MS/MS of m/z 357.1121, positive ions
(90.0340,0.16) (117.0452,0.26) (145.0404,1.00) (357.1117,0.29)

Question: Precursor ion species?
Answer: [M+H]+
Question: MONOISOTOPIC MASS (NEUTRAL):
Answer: 356.1040
Question: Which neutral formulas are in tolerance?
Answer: C15H18ClFN4O3 (-0.9 ppm), C18H17ClN4O2 (+2.3 ppm), C13H23ClFN2O4P (-5.5 ppm); 111 CHNOPSFCl formulas within 10 ppm
Question: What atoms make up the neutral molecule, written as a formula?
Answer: C18H17ClN4O2
Question: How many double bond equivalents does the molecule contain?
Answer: 12
Question: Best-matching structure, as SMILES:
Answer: O=C(Nc1cccc(Cl)c1N1CCOCC1)c1cccc2cn[nH]c12
Question: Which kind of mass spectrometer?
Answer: Bruker timsTOF Pro 2
Question: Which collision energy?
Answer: stepped 20/40/60 eV
Question: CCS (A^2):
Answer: 178.1
